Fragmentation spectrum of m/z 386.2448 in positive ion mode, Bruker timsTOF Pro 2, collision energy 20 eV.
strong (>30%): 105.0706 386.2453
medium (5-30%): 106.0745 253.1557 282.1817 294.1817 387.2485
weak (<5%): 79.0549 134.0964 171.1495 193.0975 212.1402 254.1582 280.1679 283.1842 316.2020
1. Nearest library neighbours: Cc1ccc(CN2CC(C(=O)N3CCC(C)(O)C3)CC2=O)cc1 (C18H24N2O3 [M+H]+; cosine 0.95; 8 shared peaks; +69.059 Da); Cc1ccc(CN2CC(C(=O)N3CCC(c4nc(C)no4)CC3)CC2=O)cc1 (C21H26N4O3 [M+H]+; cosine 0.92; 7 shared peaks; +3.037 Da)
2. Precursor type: [M+H]+
3. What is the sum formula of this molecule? C22H31N3O3
4. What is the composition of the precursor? C22H32N3O3+
5. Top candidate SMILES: Cc1ccc(CN2CC(C(=O)N3CCC(NC(=O)C(C)C)CC3)CC2=O)cc1
